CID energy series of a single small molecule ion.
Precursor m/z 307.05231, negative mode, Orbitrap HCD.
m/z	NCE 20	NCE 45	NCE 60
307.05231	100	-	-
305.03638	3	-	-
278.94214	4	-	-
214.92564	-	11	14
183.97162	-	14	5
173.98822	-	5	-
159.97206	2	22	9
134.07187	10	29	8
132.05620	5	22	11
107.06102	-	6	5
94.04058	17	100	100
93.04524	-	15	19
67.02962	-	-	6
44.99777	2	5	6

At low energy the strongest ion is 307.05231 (C14H13Cl2N4-), but at high energy 94.04058 (C4H4N3-) outgrows it.
{"adduct": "[M-H]-", "fragments": "183.97162 C8H4Cl2N-, 159.97206 C6H4Cl2N-, 134.07187 C7H8N3-, 132.05620 C7H6N3-, 94.04058 C4H4N3-, 93.04524 C5H5N2-", "formula": "C14H14Cl2N4", "smiles": "Clc1ccc(N2CCC(Nc3cnccn3)C2)cc1Cl"}
